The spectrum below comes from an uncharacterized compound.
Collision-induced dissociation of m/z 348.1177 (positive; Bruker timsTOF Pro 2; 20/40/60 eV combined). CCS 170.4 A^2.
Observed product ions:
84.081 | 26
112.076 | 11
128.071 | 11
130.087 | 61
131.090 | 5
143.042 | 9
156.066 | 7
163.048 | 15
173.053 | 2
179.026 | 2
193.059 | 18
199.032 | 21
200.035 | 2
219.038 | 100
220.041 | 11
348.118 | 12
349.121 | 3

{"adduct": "[M+H]+", "formula": "C14H16F3N3O4", "smiles": "O=C(O)C1CCCN(C(=O)Nc2cccn(CC(F)(F)F)c2=O)C1", "name": "(3S)-1-{[2-oxo-1-(2,2,2-trifluoroethyl)-1,2-dihydropyridin-3-yl]carbamoyl}piperidine-3-carboxylic acid"}
